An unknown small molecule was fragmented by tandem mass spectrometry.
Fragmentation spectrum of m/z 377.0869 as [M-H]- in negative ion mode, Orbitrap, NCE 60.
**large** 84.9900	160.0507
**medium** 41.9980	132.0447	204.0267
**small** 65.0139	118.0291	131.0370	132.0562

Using [M-H]-, the arithmetic 377.0869 + 1.0073 gives 378.0942 Da for M.
Formula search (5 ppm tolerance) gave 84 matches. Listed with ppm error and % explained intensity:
C9H15ClF4N8O2 -0.2 ppm, 98%
C17H13F3N4O3 +0.5 ppm, 100%
C10H13F3N10OS -1.3 ppm, 100%
C10H19ClF3N6O2P -1.6 ppm, 98%
C9H17F3N6O5S +2.3 ppm, 98%
Result: C17H13F3N4O3 (+0.5 ppm, RDBE 12). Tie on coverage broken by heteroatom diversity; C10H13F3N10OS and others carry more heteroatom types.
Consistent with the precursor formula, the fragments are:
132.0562 C7H6N3-, loss of C10H6F3NO3
84.9900 CF3O-, loss of C16H12N4O2
41.9980 CNO-, loss of C16H12F3N3O2; cyanate
The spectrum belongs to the C17H13F3N4O3 compound O=C(c1cccc(OC(F)(F)F)c1)N1CCc2nc3cc[nH]n3c(=O)c2C1.
